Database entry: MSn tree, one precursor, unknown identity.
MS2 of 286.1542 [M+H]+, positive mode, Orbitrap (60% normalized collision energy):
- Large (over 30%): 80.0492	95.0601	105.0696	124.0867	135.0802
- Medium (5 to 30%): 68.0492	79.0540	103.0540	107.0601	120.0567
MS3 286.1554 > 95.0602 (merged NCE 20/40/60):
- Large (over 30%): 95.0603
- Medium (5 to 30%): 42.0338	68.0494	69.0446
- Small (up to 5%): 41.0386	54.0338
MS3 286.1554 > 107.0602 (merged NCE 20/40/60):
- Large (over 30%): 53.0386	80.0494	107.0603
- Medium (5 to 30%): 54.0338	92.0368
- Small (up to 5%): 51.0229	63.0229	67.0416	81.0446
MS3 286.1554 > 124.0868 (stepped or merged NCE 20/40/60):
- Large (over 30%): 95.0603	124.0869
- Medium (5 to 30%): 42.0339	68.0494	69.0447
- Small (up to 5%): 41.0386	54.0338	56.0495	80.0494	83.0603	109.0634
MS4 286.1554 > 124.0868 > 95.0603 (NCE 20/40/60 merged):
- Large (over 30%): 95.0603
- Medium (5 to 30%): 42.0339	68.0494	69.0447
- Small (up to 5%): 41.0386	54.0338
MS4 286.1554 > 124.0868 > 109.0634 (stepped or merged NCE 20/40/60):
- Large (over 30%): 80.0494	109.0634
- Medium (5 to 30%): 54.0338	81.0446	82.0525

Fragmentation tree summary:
C16H20N3O2+ -(C11H13NO2)-> C5H7N2+
C16H20N3O2+ -(C10H13NO2)-> C6H7N2+
C16H20N3O2+ -(C10H10O2)-> C6H10N3+ -(CH3N)-> C5H7N2+
C16H20N3O2+ -(C10H10O2)-> C6H10N3+ -(CH3)-> C5H7N3+
Formula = C16H19N3O2
Smiles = COc1cccc(C(C)C(=O)N2CCc3[nH]ncc3C2)c1
